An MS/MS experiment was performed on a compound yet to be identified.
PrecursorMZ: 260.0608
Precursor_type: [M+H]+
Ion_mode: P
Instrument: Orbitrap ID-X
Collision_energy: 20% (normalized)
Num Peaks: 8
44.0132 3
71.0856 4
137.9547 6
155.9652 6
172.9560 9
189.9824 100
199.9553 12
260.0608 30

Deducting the [M+H]+ adduct from the precursor gives 260.0608 - 1.0073 = 259.0535 Da.
Accurate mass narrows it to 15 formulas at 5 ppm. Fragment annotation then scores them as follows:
C7H12ClF2N3O3 0.0 ppm, 83%
C6H12F2N3O4P +0.7 ppm, 83%
C12H15Cl2NO +1.8 ppm, 83%
C11H15ClNO2P +2.4 ppm, 83%
C7H14FNO6S +3.6 ppm, 83%
Rather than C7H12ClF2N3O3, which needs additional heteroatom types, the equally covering C12H15Cl2NO is selected (+1.8 ppm, RDBE 5).
Product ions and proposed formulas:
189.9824 C7H6Cl2NO+, loss of C5H10
172.9560 C7H3Cl2O+, loss of C5H13N
71.0856 C5H11+, loss of C7H5Cl2NO
Fragment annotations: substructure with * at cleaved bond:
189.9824 *NC(=O)c1ccc(Cl)c(Cl)c1
172.9560 *C(=O)c1ccc(Cl)c(Cl)c1
71.0856 *C(C)CCC
Candidate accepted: CCCC(C)NC(=O)c1ccc(Cl)c(Cl)c1, C12H15Cl2NO.
